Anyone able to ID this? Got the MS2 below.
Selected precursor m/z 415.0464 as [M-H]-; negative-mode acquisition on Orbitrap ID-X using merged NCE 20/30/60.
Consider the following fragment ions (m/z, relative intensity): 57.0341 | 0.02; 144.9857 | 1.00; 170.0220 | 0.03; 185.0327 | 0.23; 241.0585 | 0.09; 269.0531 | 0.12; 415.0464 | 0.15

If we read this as [M-H]-, the neutral should be 415.0464 + 1.0073 = 416.0537 Da.
Accurate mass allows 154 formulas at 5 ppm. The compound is C18H13ClF4N2O3 (-3.4 ppm, 11 rings plus double bonds).
Annotated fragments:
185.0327 C8H4F3N2-, loss of C10H8ClFO3
144.9857 C6H3ClFO-, loss of C12H9F3N2O2
Identified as S-23 (C18H13ClF4N2O3); SMILES: CC(O)(COc1ccc(Cl)c(F)c1)C(=O)Nc1ccc(C#N)c(C(F)(F)F)c1
Ontology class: Benzene and substituted derivatives / Trifluoromethylbenzenes
